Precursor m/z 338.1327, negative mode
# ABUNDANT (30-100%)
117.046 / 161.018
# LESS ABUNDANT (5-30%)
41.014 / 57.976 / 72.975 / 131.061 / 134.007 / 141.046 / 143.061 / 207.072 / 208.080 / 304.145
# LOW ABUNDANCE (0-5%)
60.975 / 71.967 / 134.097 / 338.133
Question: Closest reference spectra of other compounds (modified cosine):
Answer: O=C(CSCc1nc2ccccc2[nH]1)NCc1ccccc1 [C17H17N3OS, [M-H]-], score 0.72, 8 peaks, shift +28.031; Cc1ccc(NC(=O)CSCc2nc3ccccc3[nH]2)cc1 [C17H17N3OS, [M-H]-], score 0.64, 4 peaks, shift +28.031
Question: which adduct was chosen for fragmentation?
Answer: [M-H]-
Question: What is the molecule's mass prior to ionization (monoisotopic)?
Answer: 339.1405
Question: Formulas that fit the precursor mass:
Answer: C8H21ClF3N7O2 (+0.7 ppm), C19H21N3OS (-1.6 ppm), C13H23ClF5NO (+3.4 ppm); 25 CHNOPSFCl formulas within 5 ppm
Question: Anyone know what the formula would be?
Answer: C19H21N3OS
Question: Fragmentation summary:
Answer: 161.018 C8H5N2S-, 117.046 C7H5N2-, 57.976 CNS-
Question: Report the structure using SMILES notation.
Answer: Cc1cc(C)c(NC(=O)CSCc2nc3ccccc3[nH]2)c(C)c1
Question: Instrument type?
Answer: Orbitrap ID-X, MSn scans merged into one pseudo-MS2
Question: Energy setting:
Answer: merged NCE 20/30/40/60
